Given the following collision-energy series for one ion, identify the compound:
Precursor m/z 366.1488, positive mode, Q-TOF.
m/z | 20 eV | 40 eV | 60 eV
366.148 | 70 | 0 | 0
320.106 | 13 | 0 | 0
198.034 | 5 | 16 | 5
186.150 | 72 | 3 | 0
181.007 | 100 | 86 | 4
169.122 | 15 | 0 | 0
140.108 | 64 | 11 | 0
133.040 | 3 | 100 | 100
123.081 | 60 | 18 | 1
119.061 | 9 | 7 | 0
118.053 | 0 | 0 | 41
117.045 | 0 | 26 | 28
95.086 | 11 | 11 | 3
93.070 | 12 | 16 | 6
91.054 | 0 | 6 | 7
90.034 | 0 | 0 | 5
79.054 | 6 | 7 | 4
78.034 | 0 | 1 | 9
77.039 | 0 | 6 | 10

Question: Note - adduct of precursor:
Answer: [M+H]+
Question: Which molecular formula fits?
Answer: C17H23N3O4S
Question: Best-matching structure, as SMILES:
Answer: CCOC1CC(NS(=O)(=O)c2c[nH]c3ncccc23)C12CCOCC2
Question: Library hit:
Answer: N-{3-ethoxy-7-oxaspiro[3.5]nonan-1-yl}-1H-pyrrolo[2,3-b]pyridine-3-sulfonamide
